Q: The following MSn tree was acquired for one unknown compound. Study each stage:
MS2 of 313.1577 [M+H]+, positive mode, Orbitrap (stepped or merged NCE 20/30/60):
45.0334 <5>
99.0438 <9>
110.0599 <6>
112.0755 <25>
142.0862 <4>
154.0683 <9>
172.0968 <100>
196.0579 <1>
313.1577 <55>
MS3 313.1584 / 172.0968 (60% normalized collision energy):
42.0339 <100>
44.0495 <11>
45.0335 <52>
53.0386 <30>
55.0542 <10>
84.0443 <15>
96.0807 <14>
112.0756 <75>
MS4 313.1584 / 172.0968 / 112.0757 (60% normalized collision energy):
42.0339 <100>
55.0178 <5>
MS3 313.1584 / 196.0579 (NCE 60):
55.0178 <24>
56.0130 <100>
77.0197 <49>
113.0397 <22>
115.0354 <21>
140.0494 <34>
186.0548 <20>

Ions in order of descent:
C15H25N2O3S+, minus C7H11NS gives C8H14NO3+, minus C2H4O2 gives C6H10NO+
Formula	C15H24N2O3S
Smiles	O(C)C1(C(=O)O)CCN(Cc2nc(C(C)(C)C)cs2)CC1
